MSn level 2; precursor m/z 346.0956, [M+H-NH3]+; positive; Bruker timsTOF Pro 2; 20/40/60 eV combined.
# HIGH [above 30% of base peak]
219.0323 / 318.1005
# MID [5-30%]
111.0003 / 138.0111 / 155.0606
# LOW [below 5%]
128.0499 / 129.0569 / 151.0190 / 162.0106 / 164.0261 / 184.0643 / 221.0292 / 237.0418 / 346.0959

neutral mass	362.1146
formula	C17H19ClN4O3
neutral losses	CO (carbon monoxide) to 318.1005
smiles	Cc1cn(-c2ccccc2Cl)nc1C(=O)N1CCOC(C)C1C(N)=O
